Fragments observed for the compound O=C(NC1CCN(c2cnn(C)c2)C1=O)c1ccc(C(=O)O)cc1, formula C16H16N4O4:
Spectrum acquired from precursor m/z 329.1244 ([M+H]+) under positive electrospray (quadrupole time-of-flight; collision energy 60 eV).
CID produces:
65.0392 = 3
75.0236 = 8 "C6H3+"
93.0342 = 19 "C6H5O+"
95.0611 = 8 "C5H7N2+"
103.0189 = 11 "C7H3O+"
105.0451 = 2 "C6H5N2+"
107.0483 = 5 "C7H7O+"
108.0564 = 15 "C5H6N3+"
110.0719 = 15 "C5H8N3+"
121.0292 = 100 "C7H5O2+"
136.0510 = 4 "C6H6N3O+"
139.0403 = 2
149.0266 = 79
